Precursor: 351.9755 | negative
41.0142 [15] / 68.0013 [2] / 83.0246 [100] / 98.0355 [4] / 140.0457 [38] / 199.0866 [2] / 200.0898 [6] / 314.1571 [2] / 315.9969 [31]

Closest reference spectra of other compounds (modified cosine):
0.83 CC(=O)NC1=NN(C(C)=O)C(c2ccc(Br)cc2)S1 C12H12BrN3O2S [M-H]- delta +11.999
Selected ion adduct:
[M+Cl]-
Which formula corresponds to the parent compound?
C11H12ClN3O2S2
Molecular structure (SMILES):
CC(=O)N1N=C(NC(C)=O)SC1(C)c1ccc(Cl)s1
MS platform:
Orbitrap ID-X, MSn scans merged into one pseudo-MS2
Collision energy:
stepped or merged NCE 15/20/40/60
